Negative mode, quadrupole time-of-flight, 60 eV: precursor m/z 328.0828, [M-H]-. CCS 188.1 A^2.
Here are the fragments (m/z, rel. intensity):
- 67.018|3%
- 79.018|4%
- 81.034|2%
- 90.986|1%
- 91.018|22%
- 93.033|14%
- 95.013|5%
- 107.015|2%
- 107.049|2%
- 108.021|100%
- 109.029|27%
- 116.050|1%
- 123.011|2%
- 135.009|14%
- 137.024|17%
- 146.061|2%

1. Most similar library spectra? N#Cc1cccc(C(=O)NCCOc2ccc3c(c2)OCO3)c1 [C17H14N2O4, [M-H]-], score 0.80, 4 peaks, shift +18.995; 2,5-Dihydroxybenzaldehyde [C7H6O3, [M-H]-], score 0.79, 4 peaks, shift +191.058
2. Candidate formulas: C17H15NO6 (+0.4 ppm), C15H17F2NO3S (+1.1 ppm), C10H15F4N5OS (-9.9 ppm); 65 CHNOPSFCl formulas within 10 ppm
3. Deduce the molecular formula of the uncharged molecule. C17H15NO6
4. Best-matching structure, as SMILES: O=C(O)c1ccc(C(=O)NCCOc2ccc3c(c2)OCO3)cc1
